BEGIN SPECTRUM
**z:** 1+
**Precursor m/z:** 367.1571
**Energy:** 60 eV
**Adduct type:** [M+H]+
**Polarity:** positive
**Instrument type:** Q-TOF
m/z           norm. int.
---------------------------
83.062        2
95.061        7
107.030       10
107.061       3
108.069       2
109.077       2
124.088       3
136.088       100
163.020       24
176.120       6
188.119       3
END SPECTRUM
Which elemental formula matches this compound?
C20H19FN4O2
double_bond_equivalents:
13
In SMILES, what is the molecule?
Cc1cc(N2CC3C(C2)C3NC(=O)c2cc3cc(F)ccc3o2)nc(C)n1
